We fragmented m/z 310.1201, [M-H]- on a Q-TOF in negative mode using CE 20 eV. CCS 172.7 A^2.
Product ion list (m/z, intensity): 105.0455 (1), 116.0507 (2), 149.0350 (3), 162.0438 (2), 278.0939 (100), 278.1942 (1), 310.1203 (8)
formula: C17H17N3O3
smiles: [nH]1cc(CC(=O)Nc2cc(C)[nH]c2C(=O)OC)c2ccccc12
